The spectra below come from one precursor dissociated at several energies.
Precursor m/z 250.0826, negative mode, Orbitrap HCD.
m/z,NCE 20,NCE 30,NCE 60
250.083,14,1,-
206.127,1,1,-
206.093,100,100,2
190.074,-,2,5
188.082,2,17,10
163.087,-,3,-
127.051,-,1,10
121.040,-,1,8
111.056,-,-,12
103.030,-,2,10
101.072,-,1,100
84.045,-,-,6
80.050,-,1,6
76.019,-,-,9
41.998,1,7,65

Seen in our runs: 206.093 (C10H12N3O2-) tops the low-energy scan, 101.072 (C4H9N2O-) tops the high-energy scan.
Ionized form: [M-H]-. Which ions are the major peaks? 206.093 C10H12N3O2-, 188.082 C10H10N3O-, 111.056 C5H7N2O-, 103.030 C6H3N2-, 101.072 C4H9N2O-, 41.998 CNO-. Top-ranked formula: C11H13N3O4. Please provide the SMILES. CC(C)(NC(=O)c1ccc(C(=O)O)cn1)C(N)=O.
